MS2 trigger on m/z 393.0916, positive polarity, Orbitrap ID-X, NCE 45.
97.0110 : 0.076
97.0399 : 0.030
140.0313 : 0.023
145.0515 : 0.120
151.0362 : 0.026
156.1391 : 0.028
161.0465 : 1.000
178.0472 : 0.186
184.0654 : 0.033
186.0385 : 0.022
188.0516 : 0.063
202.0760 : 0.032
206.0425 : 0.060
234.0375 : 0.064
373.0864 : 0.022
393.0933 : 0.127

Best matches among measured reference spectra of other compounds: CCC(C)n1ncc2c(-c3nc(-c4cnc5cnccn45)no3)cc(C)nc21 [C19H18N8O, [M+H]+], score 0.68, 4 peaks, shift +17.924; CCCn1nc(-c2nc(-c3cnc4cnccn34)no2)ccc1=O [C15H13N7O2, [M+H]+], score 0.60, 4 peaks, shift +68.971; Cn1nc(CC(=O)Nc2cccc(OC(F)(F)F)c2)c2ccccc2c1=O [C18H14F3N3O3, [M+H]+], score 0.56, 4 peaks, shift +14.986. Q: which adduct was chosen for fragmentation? [M+H]+. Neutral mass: 392.0833. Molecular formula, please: C19H10F2N6O2. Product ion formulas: 206.0425 C11H6F2NO+; 178.0472 C10H6F2N+. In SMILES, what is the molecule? Fc1ccc(Oc2cc(-c3nc(-c4cnc5cnccn45)no3)ccn2)c(F)c1.
